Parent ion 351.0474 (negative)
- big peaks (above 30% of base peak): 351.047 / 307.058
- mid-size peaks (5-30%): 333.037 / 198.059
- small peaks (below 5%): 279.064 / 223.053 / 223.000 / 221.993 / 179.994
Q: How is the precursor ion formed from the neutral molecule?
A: [M-H]-
Q: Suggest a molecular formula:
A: C15H16N2O4S2
Q: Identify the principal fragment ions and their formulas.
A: 333.037 C15H13N2O3S2-, 307.058 C14H15N2O2S2-
Q: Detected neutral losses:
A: H2O (water) to 333.037; CO2 (carbon dioxide) to 307.058
Q: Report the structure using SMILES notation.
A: C1COCCC1N(CC(=O)O)C(=O)c1csc(-c2cccs2)n1
Q: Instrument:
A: Bruker timsTOF Pro 2
Q: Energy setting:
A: 20 eV
Q: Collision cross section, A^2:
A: 188.3
